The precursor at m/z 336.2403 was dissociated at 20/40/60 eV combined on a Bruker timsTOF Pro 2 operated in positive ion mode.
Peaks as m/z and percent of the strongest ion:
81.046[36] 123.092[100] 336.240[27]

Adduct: [M+H]+
Formula: C17H29N5O2
Fragments: 123.092 C7H11N2+; 81.046 C4H5N2+
Smiles: CCCn1cc(CN2CCCN(C(=O)N3CCOCC3)CC2)cn1
